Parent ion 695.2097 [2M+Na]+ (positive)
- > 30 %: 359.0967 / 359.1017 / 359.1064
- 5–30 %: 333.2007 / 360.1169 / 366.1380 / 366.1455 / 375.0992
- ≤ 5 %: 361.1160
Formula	C19H16N2O4
Instrument	Bruker timsTOF Pro 2
Collision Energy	20 eV
Ccs	254.6
